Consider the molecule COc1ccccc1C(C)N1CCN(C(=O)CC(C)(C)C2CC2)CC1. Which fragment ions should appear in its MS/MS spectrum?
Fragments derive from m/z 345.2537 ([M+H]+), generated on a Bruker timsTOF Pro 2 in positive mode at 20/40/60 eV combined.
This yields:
135.0812 | 100 / 105.0703 | 31 / 211.1814 | 20 / 79.0543 | 10 / 103.0546 | 10 / 77.0387 | 8 / 345.2542 | 5 / 87.0918 | 5 / 120.0574 | 4
